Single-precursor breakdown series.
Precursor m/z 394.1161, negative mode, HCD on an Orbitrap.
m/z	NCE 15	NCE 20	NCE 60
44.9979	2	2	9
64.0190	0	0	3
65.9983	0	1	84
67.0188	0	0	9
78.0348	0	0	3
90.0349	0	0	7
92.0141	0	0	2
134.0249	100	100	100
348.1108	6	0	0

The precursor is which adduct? [M+HCOO]-. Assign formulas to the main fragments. 134.0249 C7H4NO2-, 65.9983 C3NO-. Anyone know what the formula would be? C18H15N5O3. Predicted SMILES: Cn1nc(-c2ccncc2)cc1CNC(=O)c1cc(-c2ccco2)on1.
